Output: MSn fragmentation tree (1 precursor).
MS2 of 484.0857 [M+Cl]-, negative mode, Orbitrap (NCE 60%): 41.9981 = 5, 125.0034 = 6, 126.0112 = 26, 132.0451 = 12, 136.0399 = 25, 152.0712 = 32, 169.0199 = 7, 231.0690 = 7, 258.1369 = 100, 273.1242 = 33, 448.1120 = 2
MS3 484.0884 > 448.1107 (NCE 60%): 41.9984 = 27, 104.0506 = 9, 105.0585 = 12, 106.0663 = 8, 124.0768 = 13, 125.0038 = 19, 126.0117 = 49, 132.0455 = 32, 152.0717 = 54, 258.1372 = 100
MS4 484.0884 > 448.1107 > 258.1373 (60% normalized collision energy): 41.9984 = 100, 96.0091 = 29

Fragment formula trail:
C21H24Cl2N3O4S- -(ClH)-> C21H23ClN3O4S-
{"formula": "C21H24ClN3O4S", "smiles": "c1(NC(=O)C2CC(=O)NC(CC)C2)ccc(C)c(S(=O)(=O)Nc2ccc(Cl)cc2)c1"}
